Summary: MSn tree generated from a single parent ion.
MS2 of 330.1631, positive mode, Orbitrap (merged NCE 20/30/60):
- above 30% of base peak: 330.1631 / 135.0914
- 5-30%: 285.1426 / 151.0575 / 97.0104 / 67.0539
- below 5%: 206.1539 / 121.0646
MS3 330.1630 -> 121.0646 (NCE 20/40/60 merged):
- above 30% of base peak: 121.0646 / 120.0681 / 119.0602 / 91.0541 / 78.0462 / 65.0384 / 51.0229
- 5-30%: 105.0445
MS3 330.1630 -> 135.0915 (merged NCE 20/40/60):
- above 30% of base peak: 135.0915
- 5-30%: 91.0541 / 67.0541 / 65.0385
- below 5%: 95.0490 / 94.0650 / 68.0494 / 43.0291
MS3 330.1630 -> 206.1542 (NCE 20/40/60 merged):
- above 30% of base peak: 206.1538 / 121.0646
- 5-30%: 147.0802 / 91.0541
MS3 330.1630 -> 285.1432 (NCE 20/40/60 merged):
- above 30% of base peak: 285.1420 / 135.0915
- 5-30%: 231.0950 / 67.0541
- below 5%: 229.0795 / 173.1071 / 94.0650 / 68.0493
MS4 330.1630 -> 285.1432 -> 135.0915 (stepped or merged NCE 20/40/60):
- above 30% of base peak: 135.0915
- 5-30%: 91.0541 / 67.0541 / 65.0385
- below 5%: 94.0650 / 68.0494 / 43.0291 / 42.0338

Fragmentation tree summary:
C18H24N3OS+ -(C10H13NOS)-> C8H11N2+
C18H24N3OS+ -(CH3NO)-> C17H21N2S+ -(C9H10S)-> C8H11N2+
{"adduct": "[M+H]+", "formula": "C18H23N3OS", "smiles": "Cn1nc(CNC(=O)C2(c3cccs3)CCCC2)cc1C1CC1"}
